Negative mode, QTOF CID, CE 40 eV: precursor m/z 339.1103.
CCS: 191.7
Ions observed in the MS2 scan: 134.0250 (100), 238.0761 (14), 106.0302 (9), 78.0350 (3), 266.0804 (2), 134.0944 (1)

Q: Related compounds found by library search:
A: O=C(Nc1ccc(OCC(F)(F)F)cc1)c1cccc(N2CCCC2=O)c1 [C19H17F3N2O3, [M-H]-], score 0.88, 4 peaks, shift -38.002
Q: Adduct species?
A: [M-H]-
Q: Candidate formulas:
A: C17H16N4O4 (+1.2 ppm), C12H17ClN8O2 (+3.8 ppm), C9H18ClF5N6 (-7.6 ppm); 72 CHNOPSFCl formulas within 10 ppm
Q: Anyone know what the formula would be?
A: C17H16N4O4
Q: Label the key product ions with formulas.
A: 134.0250 C7H4NO2-, 106.0302 C6H4NO-, 78.0350 C5H4N-
Q: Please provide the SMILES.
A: COC(=O)COc1ccc(NC(=O)c2ccc3c(c2)nnn3C)cc1
Q: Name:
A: methyl 2-[4-(1-methyl-1H-1,2,3-benzotriazole-5-amido)phenoxy]acetate
